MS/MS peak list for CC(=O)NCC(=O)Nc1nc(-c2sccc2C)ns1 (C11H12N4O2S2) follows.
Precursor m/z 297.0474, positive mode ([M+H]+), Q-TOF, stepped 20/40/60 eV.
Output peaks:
75.0017|0.04 97.0111|0.02 112.0220|0.02 122.0065|0.04 123.0143|0.09 124.0215|0.06 155.9941|0.12 198.0160|1.00 255.0376|0.02 297.0481|0.03
